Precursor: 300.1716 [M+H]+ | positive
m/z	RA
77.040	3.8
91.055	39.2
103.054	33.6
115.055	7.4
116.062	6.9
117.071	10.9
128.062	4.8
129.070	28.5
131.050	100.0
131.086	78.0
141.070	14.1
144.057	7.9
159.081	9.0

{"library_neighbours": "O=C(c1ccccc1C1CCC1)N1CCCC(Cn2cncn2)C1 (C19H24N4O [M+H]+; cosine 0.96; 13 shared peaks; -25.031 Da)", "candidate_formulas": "C10H21N9S (+0.9 ppm), C16H26ClNO2 (-3.0 ppm), C17H21N3O2 (+3.2 ppm), C14H25ClF3N (+5.2 ppm), C14H22F5N (-9.8 ppm); 22 CHNOPSFCl formulas within 10 ppm", "formula": "C17H21N3O2", "precursor_ion": "C17H22N3O2+", "fragments": "131.086 C10H11+, 131.050 C9H7O+, 129.070 C10H9+, 103.054 C8H7+, 91.055 C7H7+", "smiles": "O=C(c1ccccc1C1CCC1)N1CCN2C(=O)NCC2C1", "instrument": "Bruker timsTOF Pro 2", "collision_energy": "40 eV", "ccs": "171.9"}
